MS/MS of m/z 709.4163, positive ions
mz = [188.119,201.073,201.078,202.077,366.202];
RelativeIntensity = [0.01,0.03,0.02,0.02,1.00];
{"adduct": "[2M+Na]+", "neutral_mass": "343.2121", "formula": "C17H25N7O", "precursor_ion": "C34H50N14NaO2+", "fragments": "201.073 C8H10N4NaO+", "smiles": "Cc1nc2n(n1)CCCC2NC(=O)Nc1ccnn1C1CCCCC1", "instrument": "Bruker timsTOF Pro 2", "collision_energy": "40 eV", "ccs": "266.9"}
